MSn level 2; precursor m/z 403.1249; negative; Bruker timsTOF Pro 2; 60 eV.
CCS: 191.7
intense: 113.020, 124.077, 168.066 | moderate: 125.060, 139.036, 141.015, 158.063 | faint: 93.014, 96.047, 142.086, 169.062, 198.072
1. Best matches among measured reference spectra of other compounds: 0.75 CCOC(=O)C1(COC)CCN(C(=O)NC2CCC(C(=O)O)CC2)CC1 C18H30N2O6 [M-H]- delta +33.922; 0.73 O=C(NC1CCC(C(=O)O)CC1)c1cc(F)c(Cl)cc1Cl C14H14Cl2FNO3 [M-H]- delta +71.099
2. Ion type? [M+Cl]-
3. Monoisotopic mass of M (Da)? 368.1548
4. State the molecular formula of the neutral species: C18H22F2N2O4
5. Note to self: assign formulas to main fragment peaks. 168.066 C8H10NO3-, 141.015 C7H3F2O-, 125.060 C7H9O2-, 124.077 C7H10NO-, 113.020 C6H3F2-
6. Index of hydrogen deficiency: 8
7. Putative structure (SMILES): O=C(O)C1CCC(NC(=O)N2CCOC(c3ccc(F)c(F)c3)C2)CC1
